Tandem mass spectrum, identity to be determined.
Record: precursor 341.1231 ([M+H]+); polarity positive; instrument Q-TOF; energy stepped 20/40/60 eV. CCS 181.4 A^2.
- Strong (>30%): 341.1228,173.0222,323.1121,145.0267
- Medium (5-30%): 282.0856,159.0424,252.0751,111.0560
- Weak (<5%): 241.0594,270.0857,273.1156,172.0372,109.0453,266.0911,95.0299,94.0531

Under [M+H]+, neutral M equals 341.1231 - 1.0073 = 340.1158 Da.
Got 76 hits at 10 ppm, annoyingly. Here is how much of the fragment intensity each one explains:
C12H16F4N4O3 -0.1 ppm, 100%
C10H13FN10O3 +0.6 ppm, 100%
C15H15F3N4O2 +3.3 ppm, 100%
C15H18F2N4OS -3.3 ppm, 100%
C17H16N4O4 -3.9 ppm, 98%
Tied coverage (C15H15F3N4O2 / C12H16F4N4O3). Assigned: C15H15F3N4O2 | +3.3 ppm | RDBE 9
Breaking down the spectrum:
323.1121 C15H14F3N4O+, loss of water (H2O)
282.0856 C13H11F3N3O+, loss of C2H5NO
252.0751 C12H9F3N3+, loss of C3H7NO2
173.0222 C8H4F3O+, loss of C7H12N4O
145.0267 C7H4F3+, loss of C8H12N4O2
Q: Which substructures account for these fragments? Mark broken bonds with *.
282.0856 *Cn1nc(NC(=O)c2ccc(C(F)(F)F)cc2)cc1C
173.0222 *C(=O)c1ccc(C(F)(F)F)cc1
145.0267 *c1ccc(C(F)(F)F)cc1
With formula C15H15F3N4O2, the structure that explains the spectrum is CNC(=O)Cn1nc(NC(=O)c2ccc(C(F)(F)F)cc2)cc1C.
